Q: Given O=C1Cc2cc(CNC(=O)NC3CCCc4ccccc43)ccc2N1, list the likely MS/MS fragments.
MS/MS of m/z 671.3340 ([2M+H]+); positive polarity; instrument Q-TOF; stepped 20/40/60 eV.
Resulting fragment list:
131.0863; 32
134.0610; 13
146.0609; 38
203.1186; 10
206.0929; 5
336.1711; 100
CCS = 260.9
